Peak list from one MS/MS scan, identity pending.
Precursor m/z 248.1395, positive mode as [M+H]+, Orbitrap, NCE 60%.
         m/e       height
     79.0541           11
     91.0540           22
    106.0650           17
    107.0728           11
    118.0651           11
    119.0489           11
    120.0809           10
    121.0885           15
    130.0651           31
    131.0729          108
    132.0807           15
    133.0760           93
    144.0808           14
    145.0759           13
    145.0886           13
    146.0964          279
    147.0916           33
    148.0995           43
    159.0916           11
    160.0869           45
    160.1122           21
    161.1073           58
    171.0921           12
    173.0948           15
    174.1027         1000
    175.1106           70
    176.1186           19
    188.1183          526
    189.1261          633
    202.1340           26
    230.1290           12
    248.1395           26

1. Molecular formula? C13H17N3O2
2. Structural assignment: n1(C)nc(C)c2c(C)c(CCC(=O)O)c(C)nc21
